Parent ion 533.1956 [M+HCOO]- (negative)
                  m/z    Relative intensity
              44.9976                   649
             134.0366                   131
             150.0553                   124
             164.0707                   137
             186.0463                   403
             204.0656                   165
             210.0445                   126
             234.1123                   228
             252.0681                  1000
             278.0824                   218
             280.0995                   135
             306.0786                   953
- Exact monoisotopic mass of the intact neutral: 488.1972
- Formula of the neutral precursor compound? C26H25FN6O3
- SMILES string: COc1ccc(C(C)NC(=O)CCc2nnc3c4cc(-c5ccc(F)cc5)nn4ccn23)cc1OC
- Instrument: Orbitrap ID-X
- Energy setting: NCE 60%
